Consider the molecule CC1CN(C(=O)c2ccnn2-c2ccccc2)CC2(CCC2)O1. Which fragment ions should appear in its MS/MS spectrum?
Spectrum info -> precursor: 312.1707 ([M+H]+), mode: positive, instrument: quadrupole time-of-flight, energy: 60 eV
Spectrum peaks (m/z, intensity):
Strong (over 30%): 89.039	116.050 [C8H6N+]	142.053 [C9H6N2+]	171.056 [C10H7N2O+] | Medium (5 to 30%): 77.039 [C6H5+]	94.040 [C4H4N3+]	102.034 [C7H4N+]	115.055	128.050 [C9H6N+]	130.029	144.045	145.040 [C8H5N2O+]	153.045 [C10H5N2+] | Weak (up to 5%): 90.034 [C6H4N+]	104.049 [C7H6N+]	115.042 [C8H5N+]
